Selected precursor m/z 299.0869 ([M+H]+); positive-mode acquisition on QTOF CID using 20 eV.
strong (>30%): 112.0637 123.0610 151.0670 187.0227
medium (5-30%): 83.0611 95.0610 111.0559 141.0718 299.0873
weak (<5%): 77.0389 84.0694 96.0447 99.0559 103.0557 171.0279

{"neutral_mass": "298.0787", "precursor_ion": "C13H16FN2O3S+", "fragments": "187.0227 C8H8FO2S+; 171.0279 C8H8FOS+; 123.0610 C8H8F+; 112.0637 C5H8N2O+; 83.0611 C4H7N2+", "formula": "C13H15FN2O3S", "groups": "sulfonamide; benzene ring; aryl fluoride", "smiles": "Cc1cc(S(=O)(=O)NCCc2cnoc2)cc(C)c1F"}
